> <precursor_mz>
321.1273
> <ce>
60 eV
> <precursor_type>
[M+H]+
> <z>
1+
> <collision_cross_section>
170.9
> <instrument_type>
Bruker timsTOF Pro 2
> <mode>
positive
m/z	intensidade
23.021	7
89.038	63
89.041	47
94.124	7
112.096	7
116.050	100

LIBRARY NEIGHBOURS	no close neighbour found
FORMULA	C16H20N2O3S
PRECURSOR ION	C16H21N2O3S+
RDBE	8
GROUPS	amide, sulfone, benzene ring, indole
SMILES	[nH]1c(C(=O)NCCC2CCS(=O)(=O)CC2)cc2ccccc12
